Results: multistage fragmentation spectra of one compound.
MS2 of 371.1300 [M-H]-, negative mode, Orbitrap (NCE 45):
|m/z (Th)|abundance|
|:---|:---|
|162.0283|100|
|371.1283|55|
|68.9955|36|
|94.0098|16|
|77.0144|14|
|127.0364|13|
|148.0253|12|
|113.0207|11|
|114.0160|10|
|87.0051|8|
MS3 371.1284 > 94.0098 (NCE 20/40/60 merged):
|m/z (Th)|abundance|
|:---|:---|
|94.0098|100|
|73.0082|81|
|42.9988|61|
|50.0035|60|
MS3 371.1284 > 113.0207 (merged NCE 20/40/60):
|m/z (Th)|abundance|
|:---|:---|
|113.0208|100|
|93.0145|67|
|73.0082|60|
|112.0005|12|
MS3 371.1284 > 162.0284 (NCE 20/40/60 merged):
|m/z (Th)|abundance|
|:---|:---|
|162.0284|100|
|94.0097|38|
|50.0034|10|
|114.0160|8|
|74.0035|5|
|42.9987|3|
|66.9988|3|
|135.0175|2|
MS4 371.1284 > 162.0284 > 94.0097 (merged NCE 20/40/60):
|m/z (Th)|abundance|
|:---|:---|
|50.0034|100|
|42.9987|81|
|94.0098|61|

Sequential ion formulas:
C17H16F5N4- -(C11H13F3N4)-> C6H3F2-
C17H16F5N4- -(C12H13F2N)-> C5H3F3N3-
Give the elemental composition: C17H17F5N4. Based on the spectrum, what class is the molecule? Organoheterocyclic compounds > Piperidines > Benzylpiperidines. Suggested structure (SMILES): Fc1ccc(CN2CCC(Nc3ccc(C(F)(F)F)nn3)CC2)cc1F.
